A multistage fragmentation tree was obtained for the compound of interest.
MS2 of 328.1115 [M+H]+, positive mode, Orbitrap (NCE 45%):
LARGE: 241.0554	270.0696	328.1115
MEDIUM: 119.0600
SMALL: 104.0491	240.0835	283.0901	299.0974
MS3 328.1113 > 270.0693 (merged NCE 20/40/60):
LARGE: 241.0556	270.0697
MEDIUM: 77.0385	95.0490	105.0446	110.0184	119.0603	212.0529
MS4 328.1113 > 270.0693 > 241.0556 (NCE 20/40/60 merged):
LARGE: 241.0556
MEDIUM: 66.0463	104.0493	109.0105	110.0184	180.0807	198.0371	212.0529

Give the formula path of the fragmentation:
C17H18N3O2S+ -(C3H6O)-> C14H12N3OS+ -(HN2)-> C14H11NOS+
{"formula": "C17H17N3O2S", "name": "3-amino-6,6-dimethyl-2-phenyl-3,5,6,8-tetrahydro-4H-pyrano[4',3':4,5]thieno[2,3-d]pyrimidin-4-one", "smiles": "CC1(C)Cc2c(sc3nc(-c4ccccc4)n(N)c(=O)c23)CO1"}
